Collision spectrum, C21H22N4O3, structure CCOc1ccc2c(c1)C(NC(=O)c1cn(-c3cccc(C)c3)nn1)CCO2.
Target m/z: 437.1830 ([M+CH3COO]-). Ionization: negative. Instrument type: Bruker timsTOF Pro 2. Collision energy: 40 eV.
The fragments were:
strong (>30%): 347.151
medium (5-30%): 89.024 208.088
weak (<5%): 138.057 290.093
